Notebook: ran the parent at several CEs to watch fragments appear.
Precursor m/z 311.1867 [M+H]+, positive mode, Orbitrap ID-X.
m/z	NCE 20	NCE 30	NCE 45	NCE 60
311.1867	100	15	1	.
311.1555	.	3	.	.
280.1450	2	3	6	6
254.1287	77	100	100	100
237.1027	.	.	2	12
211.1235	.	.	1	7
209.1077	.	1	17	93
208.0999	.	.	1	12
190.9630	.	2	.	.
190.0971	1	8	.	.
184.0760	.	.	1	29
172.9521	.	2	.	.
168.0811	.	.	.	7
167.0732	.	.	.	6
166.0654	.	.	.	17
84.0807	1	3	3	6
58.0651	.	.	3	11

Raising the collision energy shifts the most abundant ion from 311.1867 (C18H23N4O+) to 254.1287 (C15H16N3O+).
{"formula": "C18H22N4O", "smiles": "Cc1ccccc1-c1cc(N2CCN(C)CC2)ncc1C(N)=O"}
